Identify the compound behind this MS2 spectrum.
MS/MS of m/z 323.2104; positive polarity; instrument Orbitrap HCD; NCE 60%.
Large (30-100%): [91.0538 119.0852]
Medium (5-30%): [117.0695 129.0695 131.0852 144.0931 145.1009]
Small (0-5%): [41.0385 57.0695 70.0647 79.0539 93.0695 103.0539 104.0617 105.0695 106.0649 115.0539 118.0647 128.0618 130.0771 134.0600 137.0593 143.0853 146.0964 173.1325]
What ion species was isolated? [M+H]+. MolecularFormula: C21H26N2O. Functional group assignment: amide, benzene ring. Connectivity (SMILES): C(c1ccc(CC)cc1)C(C)(C)C=NNC(=O)Cc1ccccc1.
